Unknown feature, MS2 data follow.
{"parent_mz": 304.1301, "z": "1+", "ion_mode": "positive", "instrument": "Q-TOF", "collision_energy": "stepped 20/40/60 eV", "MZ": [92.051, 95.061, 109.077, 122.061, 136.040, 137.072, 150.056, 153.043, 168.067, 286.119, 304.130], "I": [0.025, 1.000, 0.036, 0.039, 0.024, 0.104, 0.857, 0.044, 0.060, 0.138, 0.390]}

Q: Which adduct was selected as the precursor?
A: [M+H]+
Q: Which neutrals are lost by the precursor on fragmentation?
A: H2O (water) to 286.119
Q: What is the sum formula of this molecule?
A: C15H17N3O4
Q: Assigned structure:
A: COc1cc(C(=O)O)ccc1NC(=O)CCc1cnn(C)c1
